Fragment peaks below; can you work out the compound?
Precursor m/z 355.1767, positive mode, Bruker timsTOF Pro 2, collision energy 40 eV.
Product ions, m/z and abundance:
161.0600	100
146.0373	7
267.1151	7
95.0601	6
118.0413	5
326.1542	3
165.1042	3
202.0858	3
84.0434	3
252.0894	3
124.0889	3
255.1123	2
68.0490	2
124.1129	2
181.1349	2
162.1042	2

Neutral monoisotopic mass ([M+H]+): 355.1767 - 1.0073 = 354.1694 Da
Candidates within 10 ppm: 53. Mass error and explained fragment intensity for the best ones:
C19H22N4O3 +0.7 ppm, 100%
C12H22N10OS -1.3 ppm, 97%
C13H23N8O2P +3.6 ppm, 97%
C12H19FN10O2 +5.0 ppm, 98%
C17H19FN8 -6.3 ppm, 95%
Equal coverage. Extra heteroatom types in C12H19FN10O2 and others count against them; C19H22N4O3 stands (+0.7 ppm, RDBE 11).
How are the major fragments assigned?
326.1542 C18H20N3O3+, loss of CH3N
267.1151 C16H15N2O2+, loss of C3H8N2O
165.1042 C9H13N2O+, loss of C10H10N2O2
161.0600 C10H9O2+, loss of C9H14N4O
146.0373 C7H4N3O+, loss of C12H19NO2
118.0413 C6H4N3+, loss of C13H19NO3
95.0601 C5H7N2+, loss of C14H16N2O3
Which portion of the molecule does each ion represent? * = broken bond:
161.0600 *Cc1cc2cc(OC)ccc2o1
95.0601 *C(*)c1cnn(C)c1
Identity: (5R,6S)-5-{[(5-methoxy-1-benzofuran-2-yl)methyl]amino}-6-(1-methyl-1H-pyrazol-4-yl)piperidin-2-one, C19H22N4O3, structure C1(=O)CCC(NCc2cc3cc(OC)ccc3o2)C(c2cnn(C)c2)N1.
